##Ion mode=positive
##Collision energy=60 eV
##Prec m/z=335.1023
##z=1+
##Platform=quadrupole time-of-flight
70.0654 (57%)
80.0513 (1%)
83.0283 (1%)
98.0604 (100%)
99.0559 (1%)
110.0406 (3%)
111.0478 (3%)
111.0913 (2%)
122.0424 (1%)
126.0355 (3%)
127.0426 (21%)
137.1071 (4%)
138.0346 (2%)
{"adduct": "[M+H]+", "neutral_mass": "334.0941", "candidate_formulas": "C14H14F4N2O3 (+2.9 ppm), C10H22O10S (+5.0 ppm), C11H21ClF2N2O3S (+6.2 ppm); 93 CHNOPSFCl formulas within 10 ppm", "formula": "C14H14F4N2O3", "fragments": "127.0426 C6H6FNO+, 98.0604 C5H8NO+, 70.0654 C4H8N+", "groups": "amide; lactam; benzene ring; trifluoromethyl; aryl fluoride", "smiles": "O=C1CCCC(C(=O)Nc2ccc(F)cc2OCC(F)(F)F)N1", "name": "(2R)-N-[4-fluoro-2-(2,2,2-trifluoroethoxy)phenyl]-6-oxopiperidine-2-carboxamide"}
